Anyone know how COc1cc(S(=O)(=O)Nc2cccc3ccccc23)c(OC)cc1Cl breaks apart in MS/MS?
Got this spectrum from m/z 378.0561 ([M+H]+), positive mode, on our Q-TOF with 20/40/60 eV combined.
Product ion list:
mz,intensity
115.0546,79
130.0656,39
142.0659,129
143.0735,999
158.0608,102
206.0281,42
Collision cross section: 184.6
